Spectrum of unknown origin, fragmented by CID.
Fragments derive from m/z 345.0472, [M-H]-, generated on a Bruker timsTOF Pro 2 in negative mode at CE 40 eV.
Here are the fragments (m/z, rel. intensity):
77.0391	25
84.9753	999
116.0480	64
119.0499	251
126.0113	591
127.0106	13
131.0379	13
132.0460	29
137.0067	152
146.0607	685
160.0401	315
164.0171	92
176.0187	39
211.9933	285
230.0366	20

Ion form [M-H]-; neutral M computed as 345.0472 + 1.0073 = 346.0545.
How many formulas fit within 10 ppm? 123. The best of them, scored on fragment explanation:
C17H15ClN2O2S +0.6 ppm, 98%
C12H12F2N4O4S -0.7 ppm, 100%
C16H15N2O3PS +1.1 ppm, 100%
NOTE: C17H15ClN2O2S and C12H12F2N4O4S tie on coverage -> reporting C17H15ClN2O2S (+0.6 ppm, RDBE 11)
Proposed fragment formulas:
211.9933 C9H7ClNOS-, loss of C8H7NO
164.0171 C8H6NOS-, loss of C9H8ClNO
160.0401 C9H6NO2-, loss of C8H8ClNS
146.0607 C9H8NO-, loss of C8H6ClNOS
126.0113 C6H5ClN-, loss of C11H9NO2S
119.0499 C8H7O-, loss of C9H7ClN2OS
84.9753 C3HOS-, loss of C14H13ClN2O
Spectrum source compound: C1(C(=O)Nc2ccccc2Cl)CSCN1C(=O)c1ccccc1, C17H15ClN2O2S.
